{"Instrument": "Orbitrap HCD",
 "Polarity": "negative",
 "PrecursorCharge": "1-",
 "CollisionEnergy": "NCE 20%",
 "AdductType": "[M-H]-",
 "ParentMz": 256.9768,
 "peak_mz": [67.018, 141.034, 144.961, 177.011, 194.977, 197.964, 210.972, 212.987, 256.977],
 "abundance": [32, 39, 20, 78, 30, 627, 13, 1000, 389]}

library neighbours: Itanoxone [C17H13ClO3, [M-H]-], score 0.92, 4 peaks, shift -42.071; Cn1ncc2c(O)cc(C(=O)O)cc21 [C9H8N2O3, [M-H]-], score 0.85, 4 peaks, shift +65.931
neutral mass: 257.9850
candidate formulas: C8H4FN2O5P (-0.4 ppm), C9H6O7S (+2.5 ppm), C12H3ClN2O3 (+3.3 ppm), C11H8Cl2O3 (-3.8 ppm); 15 CHNOPSFCl formulas within 5 ppm
formula: C11H8Cl2O3
fragments: 212.987 C10H7Cl2O-; 197.964 C9H4Cl2O-; 177.011 C10H6ClO-; 141.034 C10H5O-; 67.018 C4H3O-
groups: carboxylic acid, ketone, benzene ring, aryl chloride
smiles: O=C(O)C1CC1C(=O)c1ccc(Cl)c(Cl)c1
